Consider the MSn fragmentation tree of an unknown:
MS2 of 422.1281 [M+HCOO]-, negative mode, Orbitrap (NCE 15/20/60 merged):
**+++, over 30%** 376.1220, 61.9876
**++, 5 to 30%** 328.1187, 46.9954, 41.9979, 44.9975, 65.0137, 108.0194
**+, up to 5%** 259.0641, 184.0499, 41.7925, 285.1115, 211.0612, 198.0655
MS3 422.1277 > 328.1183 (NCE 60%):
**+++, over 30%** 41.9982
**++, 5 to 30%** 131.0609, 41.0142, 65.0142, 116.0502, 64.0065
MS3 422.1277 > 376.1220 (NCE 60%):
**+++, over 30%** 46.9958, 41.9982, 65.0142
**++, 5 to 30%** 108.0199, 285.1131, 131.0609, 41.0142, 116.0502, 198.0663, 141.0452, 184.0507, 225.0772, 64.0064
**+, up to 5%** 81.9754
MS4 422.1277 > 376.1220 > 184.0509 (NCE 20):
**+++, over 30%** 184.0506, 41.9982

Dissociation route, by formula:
C21H20N5O3S- -(C2H6O2S)-> C19H14N5O-
C21H20N5O3S- -(CH2O2)-> C20H18N5OS-
{"formula": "C20H19N5OS", "smiles": "c1cccc(Cn2nc(SC)c(-c3nc(-c4cccc(C)c4)no3)c2N)c1"}
